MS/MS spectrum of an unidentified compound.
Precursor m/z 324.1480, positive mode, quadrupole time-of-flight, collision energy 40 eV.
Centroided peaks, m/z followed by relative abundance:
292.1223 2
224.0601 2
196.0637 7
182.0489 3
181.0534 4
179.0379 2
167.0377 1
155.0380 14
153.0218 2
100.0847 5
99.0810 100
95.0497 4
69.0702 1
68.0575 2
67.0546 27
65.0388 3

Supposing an [M+H]+ ion, M works out to 324.1480 - 1.0073 = 323.1407 Da.
Taking C16H22ClN3O2 from the 36 candidates at 10 ppm (+2.1 ppm error, RDBE 7).
My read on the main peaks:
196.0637 C9H11ClN3+, loss of C7H12O2
181.0534 C9H10ClN2+, loss of C7H13NO2
155.0380 C7H8ClN2+, loss of C9H15NO2
99.0810 C6H11O+, loss of C10H12ClN3O
95.0497 C6H7O+, loss of C10H16ClN3O
67.0546 C5H7+, loss of C11H16ClN3O2
Q: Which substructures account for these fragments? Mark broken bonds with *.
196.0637 *N1CCN(c2ncccc2Cl)CC1
181.0534 *CCN(CC*)c1ncccc1Cl
99.0810 *C1(COC)CCC1
95.0497 *CC1(C(*)=O)CCC1
Pretty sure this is Clc1cccnc1N1CCN(C(=O)C2(COC)CCC2)CC1 - formula checks out as C16H22ClN3O2.
